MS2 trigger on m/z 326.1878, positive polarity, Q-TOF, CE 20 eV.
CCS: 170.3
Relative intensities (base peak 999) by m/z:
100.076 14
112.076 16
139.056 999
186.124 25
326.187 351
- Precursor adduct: [M+H]+
- Candidate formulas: C18H28ClNO2 (-1.0 ppm), C16H24FN3O3 (+1.1 ppm), C16H27ClF3N (+6.5 ppm), C11H27N5O4S (+6.6 ppm), C9H27N9S2 (-7.9 ppm); 26 CHNOPSFCl formulas within 10 ppm
- Determine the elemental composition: C16H24FN3O3
- Deduced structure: COc1ccc(CN(CC(N)=O)CC2CN(C)CCO2)cc1F
